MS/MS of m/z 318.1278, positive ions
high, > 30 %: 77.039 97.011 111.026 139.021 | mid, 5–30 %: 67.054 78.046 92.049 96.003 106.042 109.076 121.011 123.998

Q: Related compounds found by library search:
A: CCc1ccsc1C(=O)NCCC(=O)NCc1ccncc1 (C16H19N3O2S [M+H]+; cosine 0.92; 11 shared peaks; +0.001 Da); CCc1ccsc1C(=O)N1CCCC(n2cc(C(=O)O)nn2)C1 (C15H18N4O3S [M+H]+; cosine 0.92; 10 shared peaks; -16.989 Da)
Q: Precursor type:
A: [M+H]+
Q: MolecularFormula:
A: C16H19N3O2S
Q: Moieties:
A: amide, pyridine, thiophene
Q: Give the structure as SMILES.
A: CCc1ccsc1C(=O)NCCC(=O)NCc1cccnc1
Q: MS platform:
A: Bruker timsTOF Pro 2
Q: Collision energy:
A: 60 eV
Q: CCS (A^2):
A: 168.8
